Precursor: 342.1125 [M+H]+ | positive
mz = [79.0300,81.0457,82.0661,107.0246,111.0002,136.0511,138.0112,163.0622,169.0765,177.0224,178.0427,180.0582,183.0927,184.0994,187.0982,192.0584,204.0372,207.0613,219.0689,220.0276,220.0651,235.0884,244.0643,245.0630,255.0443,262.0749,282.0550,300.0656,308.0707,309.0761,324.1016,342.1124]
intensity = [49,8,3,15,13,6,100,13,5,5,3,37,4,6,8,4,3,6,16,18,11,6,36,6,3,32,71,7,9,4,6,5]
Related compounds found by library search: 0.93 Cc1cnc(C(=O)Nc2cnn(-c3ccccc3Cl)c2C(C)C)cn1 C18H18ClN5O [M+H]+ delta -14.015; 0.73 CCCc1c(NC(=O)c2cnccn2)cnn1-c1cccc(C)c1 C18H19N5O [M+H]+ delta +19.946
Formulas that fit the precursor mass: C9H14F3N7O4 (-2.1 ppm), C17H16ClN5O (+2.6 ppm), C12H24NO6PS (-2.8 ppm), C11H20F5NO3S (-9.3 ppm); 76 CHNOPSFCl formulas within 10 ppm
Molecular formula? C17H16ClN5O
For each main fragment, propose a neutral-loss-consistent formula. 282.0550 C14H9ClN5+; 262.0749 C13H13ClN3O+; 244.0643 C13H11ClN3+; 220.0651 C11H11ClN3+; 220.0276 C10H7ClN3O+; 219.0689 C12H12ClN2+; 111.0002 C6H4Cl+; 107.0246 C5H3N2O+
Top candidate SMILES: c1(C(=O)Nc2cnn(-c3ccc(Cl)cc3)c2C(C)C)cnccn1
Instrument: Bruker timsTOF Pro 2
Energy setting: 40 eV
Collision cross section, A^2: 183.3
